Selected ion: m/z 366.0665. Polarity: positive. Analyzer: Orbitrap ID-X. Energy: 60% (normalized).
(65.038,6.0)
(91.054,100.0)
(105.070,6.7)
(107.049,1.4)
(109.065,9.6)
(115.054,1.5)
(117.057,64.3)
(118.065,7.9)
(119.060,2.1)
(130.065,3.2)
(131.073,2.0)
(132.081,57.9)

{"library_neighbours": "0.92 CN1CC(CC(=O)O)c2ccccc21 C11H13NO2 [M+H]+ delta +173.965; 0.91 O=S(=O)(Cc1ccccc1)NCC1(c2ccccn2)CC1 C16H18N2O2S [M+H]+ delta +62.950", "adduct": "[M+H]+", "neutral_mass": "365.0601", "candidate_formulas": "C10H17F2NO9S (0.0 ppm), C15H16N3O4PS (-1.9 ppm), C17H17ClNO4P (+2.3 ppm), C16H16ClN3O3S (-2.4 ppm), C11H13F2N5O5S (-3.6 ppm); 68 CHNOPSFCl formulas within 5 ppm", "formula": "C16H16ClN3O3S", "fragments": "132.081 C9H10N+, 118.065 C8H8N+, 117.057 C8H7N+, 105.070 C8H9+, 91.054 C7H7+", "rdbe": "10", "groups": "amide; aniline nitrogen; sulfonamide; benzene ring; aryl chloride", "smiles": "C1(C)Cc2ccccc2N1NC(=O)c1ccc(Cl)c(S(N)(=O)=O)c1", "name": "Indapamide"}
